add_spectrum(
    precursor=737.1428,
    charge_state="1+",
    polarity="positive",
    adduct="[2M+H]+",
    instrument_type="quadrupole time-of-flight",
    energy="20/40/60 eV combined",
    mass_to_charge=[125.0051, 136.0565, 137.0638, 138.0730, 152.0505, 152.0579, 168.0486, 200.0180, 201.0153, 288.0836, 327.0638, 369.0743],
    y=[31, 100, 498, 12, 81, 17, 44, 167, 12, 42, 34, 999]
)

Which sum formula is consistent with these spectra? C16H17FN2O3S2. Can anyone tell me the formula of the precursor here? C32H35F2N4O6S4+. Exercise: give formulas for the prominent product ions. 200.0180 C8H7FNO2S+. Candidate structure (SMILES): CC(=O)NCCc1ccc(S(=O)(=O)N2CCc3c(F)cccc32)s1. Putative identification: N-(2-{5-[(4-fluoro-2,3-dihydro-1H-indol-1-yl)sulfonyl]thiophen-2-yl}ethyl)acetamide.
